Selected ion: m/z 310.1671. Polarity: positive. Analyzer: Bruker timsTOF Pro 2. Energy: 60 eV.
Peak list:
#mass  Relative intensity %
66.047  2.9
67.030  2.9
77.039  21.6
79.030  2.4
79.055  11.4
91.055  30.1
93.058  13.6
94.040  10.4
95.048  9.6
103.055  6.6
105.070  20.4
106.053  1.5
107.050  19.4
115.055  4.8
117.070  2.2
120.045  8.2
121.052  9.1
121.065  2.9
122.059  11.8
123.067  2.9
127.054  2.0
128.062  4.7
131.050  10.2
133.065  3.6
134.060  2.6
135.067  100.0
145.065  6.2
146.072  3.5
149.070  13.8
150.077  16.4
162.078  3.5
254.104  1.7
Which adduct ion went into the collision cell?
[M+H]+
Which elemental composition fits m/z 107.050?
C7H7O+
Top-ranked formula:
C17H19N5O
double_bond_equivalents:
11
Compound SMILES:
Cc1nnc2ccc(NCc3ccccc3OCC3CC3)nn12
